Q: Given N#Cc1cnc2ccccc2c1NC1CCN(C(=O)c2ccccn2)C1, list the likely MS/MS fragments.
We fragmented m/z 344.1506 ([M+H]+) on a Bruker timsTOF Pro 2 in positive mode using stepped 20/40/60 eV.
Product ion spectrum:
STRONG: 344.151 [C20H18N5O+] 78.035 [C5H4N+]. MEDIUM: 170.072 [C10H8N3+] 175.087 [C10H11N2O+] 106.030 [C6H4NO+]. WEAK: 146.072 [C8H8N3+].
CCS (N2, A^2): 181.4
